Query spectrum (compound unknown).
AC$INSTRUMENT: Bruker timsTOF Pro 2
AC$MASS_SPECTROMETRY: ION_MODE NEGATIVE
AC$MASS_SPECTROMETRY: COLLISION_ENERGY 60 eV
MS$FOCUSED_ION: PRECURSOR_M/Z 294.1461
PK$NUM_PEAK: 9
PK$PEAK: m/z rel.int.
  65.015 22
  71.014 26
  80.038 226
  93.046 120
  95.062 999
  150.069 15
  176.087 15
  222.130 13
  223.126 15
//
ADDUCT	[M-H]-
NEUTRAL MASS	295.1532
PRECURSOR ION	C14H20N3O4-
FORMULA	C14H21N3O4
RDBE	6
GROUPS	carboxylic acid, amide, pyrazole
SMILES	CCc1cc(C(=O)N(CCC(=O)O)CC2CCCO2)n[nH]1
